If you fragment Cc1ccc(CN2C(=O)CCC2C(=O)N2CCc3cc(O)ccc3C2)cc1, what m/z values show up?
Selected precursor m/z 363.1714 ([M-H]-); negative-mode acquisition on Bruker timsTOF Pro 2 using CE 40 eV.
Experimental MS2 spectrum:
(112.0407, 38) (C5H6NO2-)
(119.0503, 999) (C8H7O-)
(121.0664, 43) (C8H9O-)
(148.0764, 86) (C9H10NO-)
(160.0763, 45) (C10H10NO-)
(231.1150, 242) (C13H15N2O2-)
(259.1083, 39) (C14H15N2O3-)
(363.1720, 40) (C22H23N2O3-)
CCS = 187.1
